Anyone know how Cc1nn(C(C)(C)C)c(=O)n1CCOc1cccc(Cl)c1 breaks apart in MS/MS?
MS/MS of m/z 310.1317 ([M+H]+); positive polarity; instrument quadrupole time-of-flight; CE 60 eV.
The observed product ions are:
30-100%: [83.024 [C3H3N2O+] / 91.055 [C7H7+] / 100.051 [C3H6N3O+] / 111.000 [C6H4Cl+]]
5-30%: [75.023 [C6H3+] / 101.039 [C8H5+] / 119.050 [C8H7O+] / 120.057 / 125.016 [C7H6Cl+]]
0-5%: [74.015 [C6H2+] / 99.000 [C5H4Cl+] / 127.031 [C7H8Cl+] / 139.007]
CCS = 166.4
